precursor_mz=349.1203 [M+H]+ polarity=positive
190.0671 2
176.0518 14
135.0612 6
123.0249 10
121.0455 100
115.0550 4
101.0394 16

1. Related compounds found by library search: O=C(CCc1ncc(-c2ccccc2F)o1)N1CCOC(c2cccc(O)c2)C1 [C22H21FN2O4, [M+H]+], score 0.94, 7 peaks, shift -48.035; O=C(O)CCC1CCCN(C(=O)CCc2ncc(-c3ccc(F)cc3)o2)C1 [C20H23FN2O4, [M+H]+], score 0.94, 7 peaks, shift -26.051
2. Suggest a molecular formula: C17H17FN2O5
3. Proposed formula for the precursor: C17H18FN2O5+
4. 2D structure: c1(-c2cnc(CCC(=O)N3CCOCC3C(=O)O)o2)ccccc1F
5. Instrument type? Bruker timsTOF Pro 2
6. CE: 60 eV
7. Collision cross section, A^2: 180.1
